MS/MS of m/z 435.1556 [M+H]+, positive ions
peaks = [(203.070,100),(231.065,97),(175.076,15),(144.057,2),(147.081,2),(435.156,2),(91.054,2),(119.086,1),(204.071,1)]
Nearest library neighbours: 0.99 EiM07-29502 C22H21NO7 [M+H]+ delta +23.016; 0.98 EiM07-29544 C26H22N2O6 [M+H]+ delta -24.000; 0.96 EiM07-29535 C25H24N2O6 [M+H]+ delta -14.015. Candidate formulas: C17H27F5N2OS2 (-0.4 ppm), C24H22N2O6 (+1.2 ppm), C17H19F5N6O2 (-1.5 ppm), C21H26ClF3O4 (+2.7 ppm), C27H27ClOS (+2.8 ppm); 113 CHNOPSFCl formulas within 5 ppm. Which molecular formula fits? C24H22N2O6. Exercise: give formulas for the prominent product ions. 231.065 C13H11O4+; 203.070 C12H11O3+; 175.076 C11H11O2+. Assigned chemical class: Organic acids and derivatives > Carboxylic acids and derivatives. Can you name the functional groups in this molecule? carboxylic acid, amide, phenol, benzene ring, indole. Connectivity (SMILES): c1(O)cc(C)cc2oc(=O)c(CC(=O)NC(Cc3c[nH]c4ccccc34)C(=O)O)c(C)c12. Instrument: Orbitrap ID-X. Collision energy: stepped or merged NCE 15/20/60.
